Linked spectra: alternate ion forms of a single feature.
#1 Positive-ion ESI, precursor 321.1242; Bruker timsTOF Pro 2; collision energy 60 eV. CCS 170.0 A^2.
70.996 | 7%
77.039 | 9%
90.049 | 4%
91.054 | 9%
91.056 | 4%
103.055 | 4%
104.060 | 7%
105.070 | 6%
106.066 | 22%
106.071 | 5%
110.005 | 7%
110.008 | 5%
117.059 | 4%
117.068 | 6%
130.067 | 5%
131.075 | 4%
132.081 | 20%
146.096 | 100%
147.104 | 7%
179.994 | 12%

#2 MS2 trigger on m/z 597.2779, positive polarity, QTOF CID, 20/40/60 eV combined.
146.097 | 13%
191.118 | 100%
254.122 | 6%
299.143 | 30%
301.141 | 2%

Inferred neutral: 298.1350 from 321.1242 as [M+Na]+; 298.1353 from 597.2779 as [2M+H]+
Formula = C14H22N2O3S
Fragments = from the [2M+H]+ precursor, 254.122 C13H20NO2S+, 191.118 C11H15N2O+, 146.097 C10H12N+
Smiles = CCC(Nc1ccc(CS(=O)(=O)C(C)C)cc1)C(N)=O
